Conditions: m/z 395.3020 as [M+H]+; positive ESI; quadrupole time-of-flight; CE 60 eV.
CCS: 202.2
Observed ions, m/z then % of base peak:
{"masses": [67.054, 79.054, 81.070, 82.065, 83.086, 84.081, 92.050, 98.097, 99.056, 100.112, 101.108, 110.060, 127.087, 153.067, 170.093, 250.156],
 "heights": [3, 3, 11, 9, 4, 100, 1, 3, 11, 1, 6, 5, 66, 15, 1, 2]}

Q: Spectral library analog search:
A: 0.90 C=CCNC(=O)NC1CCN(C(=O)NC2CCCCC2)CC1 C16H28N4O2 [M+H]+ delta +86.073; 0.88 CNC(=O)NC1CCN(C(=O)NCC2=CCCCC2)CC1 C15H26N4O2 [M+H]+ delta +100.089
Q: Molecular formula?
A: C21H38N4O3
Q: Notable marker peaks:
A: 84.081 = tetrahydropyridinium (piperidine type)
Q: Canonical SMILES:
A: CCOC1CCCCC1NC(=O)N1CCC(NC(=O)NC2CCCCC2)CC1
Q: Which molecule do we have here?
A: rac-4-[(cyclohexylcarbamoyl)amino]-N-[(1R,2R)-2-ethoxycyclohexyl]piperidine-1-carboxamide
